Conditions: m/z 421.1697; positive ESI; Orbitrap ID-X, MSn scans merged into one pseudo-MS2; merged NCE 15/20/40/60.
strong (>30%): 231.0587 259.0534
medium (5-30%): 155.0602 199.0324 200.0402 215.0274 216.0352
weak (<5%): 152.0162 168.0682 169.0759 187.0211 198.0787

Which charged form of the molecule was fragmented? [M+H]+. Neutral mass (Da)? 420.1620. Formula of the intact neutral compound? C23H24N4O2S. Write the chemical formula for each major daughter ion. 259.0534 C13H11N2O2S+; 231.0587 C12H11N2OS+; 200.0402 C11H8N2S+. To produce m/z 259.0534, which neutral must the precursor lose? C10H14N2. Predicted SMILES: COc1ccccc1-c1ccc(SCC(=O)N2CCN(c3ccccc3)CC2)nn1.
